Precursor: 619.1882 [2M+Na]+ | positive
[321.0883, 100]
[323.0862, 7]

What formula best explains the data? C13H18N2O4S
Instrument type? Bruker timsTOF Pro 2
CE: 40 eV
CCS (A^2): 223.9
